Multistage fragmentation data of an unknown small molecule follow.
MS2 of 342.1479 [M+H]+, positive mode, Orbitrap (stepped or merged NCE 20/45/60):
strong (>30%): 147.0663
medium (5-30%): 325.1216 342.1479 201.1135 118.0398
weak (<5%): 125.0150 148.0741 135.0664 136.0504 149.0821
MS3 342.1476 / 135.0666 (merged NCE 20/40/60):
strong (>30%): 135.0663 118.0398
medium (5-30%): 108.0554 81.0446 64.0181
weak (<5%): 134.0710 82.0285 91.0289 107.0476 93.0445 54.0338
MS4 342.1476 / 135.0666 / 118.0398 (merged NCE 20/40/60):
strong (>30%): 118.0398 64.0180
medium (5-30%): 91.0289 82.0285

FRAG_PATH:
C18H21ClN5+, minus C12H14ClN gives C6H7N4+, minus H3N gives C6H4N3+
Give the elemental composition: C18H20ClN5. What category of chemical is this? Benzylpiperidines. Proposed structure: NC1(Cc2ccc(Cl)cc2)CCN(c2ncnc3[nH]ccc23)CC1.
